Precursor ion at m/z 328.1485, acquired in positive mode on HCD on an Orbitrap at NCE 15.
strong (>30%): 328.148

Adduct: [M+H]+
Candidate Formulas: C13H24F2NO4P (+0.4 ppm), C15H22FN3O2S (-1.4 ppm), C17H26ClNOS (-3.5 ppm); 19 CHNOPSFCl formulas within 5 ppm
Formula: C15H22FN3O2S
